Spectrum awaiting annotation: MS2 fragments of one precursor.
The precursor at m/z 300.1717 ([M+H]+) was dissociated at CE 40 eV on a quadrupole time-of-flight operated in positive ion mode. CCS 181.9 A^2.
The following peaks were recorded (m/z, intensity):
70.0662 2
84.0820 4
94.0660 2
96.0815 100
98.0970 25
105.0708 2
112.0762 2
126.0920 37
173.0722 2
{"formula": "C17H21N3O2", "smiles": "CCc1ccc(-c2noc(C3CN4CCCC4CO3)n2)cc1"}
